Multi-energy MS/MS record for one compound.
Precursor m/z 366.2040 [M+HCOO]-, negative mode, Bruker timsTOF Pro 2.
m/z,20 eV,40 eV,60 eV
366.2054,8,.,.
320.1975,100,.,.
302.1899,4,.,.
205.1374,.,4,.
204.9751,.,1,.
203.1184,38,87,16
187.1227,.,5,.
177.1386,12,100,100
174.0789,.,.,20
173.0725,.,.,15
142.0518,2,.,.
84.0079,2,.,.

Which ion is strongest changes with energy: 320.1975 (C17H26N3O3-) at the low end, 177.1386 (C11H17N2-) at the high end.
{"formula": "C17H27N3O3", "name": "2-[2-(butan-2-yl)-4,6-dimethylpyrimidin-5-yl]-1-[4-hydroxy-2-(hydroxymethyl)pyrrolidin-1-yl]ethan-1-one", "smiles": "CCC(C)c1nc(C)c(CC(=O)N2CC(O)CC2CO)c(C)n1"}
